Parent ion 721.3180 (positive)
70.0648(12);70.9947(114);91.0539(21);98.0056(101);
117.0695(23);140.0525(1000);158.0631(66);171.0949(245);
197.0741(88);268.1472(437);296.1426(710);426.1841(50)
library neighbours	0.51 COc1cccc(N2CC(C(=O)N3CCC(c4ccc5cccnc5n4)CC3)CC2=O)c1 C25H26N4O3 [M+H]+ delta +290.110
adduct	[M+H]+
neutral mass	720.3128
formula	C37H48N6O5S2
diagnostic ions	91.0539 = benzyl/tropylium
class	Organic acids and derivatives > Carboxylic acids and derivatives > Amino acids, peptides, and analogues
name	ritonavir
smiles	CC(C)c1nc(CN(C)C(=O)NC(C(=O)NC(Cc2ccccc2)CC(O)C(Cc2ccccc2)NC(=O)OCc2cncs2)C(C)C)cs1
instrument	Orbitrap ID-X
collision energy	merged NCE 15/20/60
